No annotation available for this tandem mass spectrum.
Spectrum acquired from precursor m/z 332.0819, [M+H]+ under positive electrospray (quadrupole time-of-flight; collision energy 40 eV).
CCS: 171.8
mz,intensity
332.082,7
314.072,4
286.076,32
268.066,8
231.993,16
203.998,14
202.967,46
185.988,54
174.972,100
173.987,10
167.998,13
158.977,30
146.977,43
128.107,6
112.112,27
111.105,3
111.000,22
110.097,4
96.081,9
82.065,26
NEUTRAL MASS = 331.0742
PRECURSOR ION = C15H20Cl2NO3+
FRAGMENTS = 286.076 C14H18Cl2NO+, 202.967 C8H5Cl2O2+, 185.988 C8H6Cl2N+, 174.972 C7H5Cl2O+, 146.977 C6H5Cl2+
NEUTRAL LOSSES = CH2O2 (formic acid (or H2O + CO)) to 286.076
FORMULA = C15H19Cl2NO3
RDBE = 6
GROUPS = carboxylic acid; alcohol; tertiary amine; benzene ring; piperidine; aryl chloride
SMILES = C(C(=O)O)(c1cccc(Cl)c1Cl)N1CCC(O)(CC)CC1
